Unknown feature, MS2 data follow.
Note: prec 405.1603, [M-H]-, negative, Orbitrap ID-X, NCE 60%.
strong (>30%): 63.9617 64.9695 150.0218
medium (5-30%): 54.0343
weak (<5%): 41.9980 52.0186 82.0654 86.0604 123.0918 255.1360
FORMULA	C19H26N4O4S
RDBE	9
NAME	1-methyl-N-{4-[(4-morpholinylsulfonyl)methyl]phenyl}-3-propyl-1H-pyrazole-5-carboxamide
SMILES	CCCc1cc(C(=O)Nc2ccc(CS(=O)(=O)N3CCOCC3)cc2)n(C)n1
